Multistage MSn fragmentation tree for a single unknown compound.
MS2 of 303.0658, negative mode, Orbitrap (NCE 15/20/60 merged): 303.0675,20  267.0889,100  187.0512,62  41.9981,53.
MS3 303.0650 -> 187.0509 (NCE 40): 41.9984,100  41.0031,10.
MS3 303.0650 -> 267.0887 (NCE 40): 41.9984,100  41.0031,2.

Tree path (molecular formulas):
C14H12ClN4O2- -(C4H5ClN2)-> C10H7N2O2-
C14H12ClN4O2- -(ClH)-> C14H11N4O2-
{"adduct": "[M+Cl]-", "formula": "C14H12N4O2", "smiles": "O=C(NCc1cnc[nH]1)c1cc(-c2ccccc2)no1"}
